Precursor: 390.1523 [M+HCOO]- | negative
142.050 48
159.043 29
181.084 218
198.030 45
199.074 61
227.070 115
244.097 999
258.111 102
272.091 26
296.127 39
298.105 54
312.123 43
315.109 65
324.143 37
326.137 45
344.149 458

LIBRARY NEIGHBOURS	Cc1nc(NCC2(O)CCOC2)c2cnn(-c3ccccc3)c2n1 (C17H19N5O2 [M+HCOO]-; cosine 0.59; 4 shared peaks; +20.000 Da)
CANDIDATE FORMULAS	C17H22F3NO3 (-3.1 ppm), C12H28NO8P (-3.4 ppm), C12H29Cl2N5S (+5.9 ppm); 53 CHNOPSFCl formulas within 10 ppm
FORMULA	C17H22F3NO3
FRAGMENTS	344.149 C17H21F3NO3-, 244.097 C12H13F3NO-, 181.084 C11H11F2-
SMILES	CCC(Cc1ccc(C(F)(F)F)cc1)C(=O)NCC1(O)CCOC1
INSTRUMENT	Bruker timsTOF Pro 2
COLLISION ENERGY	40 eV
CCS	187.3
